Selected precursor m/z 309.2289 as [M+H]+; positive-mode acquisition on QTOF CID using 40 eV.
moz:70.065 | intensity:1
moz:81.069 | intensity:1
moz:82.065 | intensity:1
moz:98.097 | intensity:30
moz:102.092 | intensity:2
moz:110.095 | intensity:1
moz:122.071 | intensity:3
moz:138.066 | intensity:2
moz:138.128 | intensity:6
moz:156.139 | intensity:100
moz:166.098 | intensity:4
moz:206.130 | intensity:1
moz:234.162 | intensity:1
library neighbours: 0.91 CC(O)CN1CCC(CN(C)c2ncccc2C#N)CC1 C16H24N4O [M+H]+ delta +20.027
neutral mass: 308.2212
candidate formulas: C9H28N10S (-0.9 ppm), C16H28N4O2 (+1.3 ppm), C15H32O6 (+5.6 ppm), C9H25FN10O (+6.3 ppm), C13H32N4O2S (-9.6 ppm); 10 CHNOPSFCl formulas within 10 ppm
formula: C16H28N4O2
fragments: 156.139 C9H18NO+; 138.128 C9H16N+; 98.097 C6H12N+
rdbe: 5
smiles: CCOc1nccnc1N(C)CC1CCN(CC(C)O)CC1
